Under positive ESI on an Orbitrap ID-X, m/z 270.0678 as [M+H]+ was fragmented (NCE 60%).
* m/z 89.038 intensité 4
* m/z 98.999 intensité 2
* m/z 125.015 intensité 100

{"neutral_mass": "269.0607", "formula": "C16H12ClNO", "fragments": "125.015 C7H6Cl+, 89.038 C7H5+", "class": "N-alkylindoles", "smiles": "O=Cc1cn(Cc2ccc(Cl)cc2)c2ccccc12", "name": "Oncrasin-1"}
